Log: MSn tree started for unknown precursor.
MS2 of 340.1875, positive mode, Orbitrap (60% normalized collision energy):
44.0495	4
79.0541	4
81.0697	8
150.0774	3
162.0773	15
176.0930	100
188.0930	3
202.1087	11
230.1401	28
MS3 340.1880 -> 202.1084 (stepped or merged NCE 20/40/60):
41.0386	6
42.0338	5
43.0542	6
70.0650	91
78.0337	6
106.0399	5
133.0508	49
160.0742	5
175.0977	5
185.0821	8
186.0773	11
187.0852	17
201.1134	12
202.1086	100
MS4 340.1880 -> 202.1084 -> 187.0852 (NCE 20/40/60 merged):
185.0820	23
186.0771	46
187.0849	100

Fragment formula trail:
C17H22N7O+ -(C7H10N2O)-> C10H12N5+ -(CH3)-> C9H9N5+
{"adduct": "[M+H]+", "formula": "C17H21N7O", "smiles": "Cc1cnc(OCC2CCCN(c3ncnc4c3cnn4C)C2)nc1"}
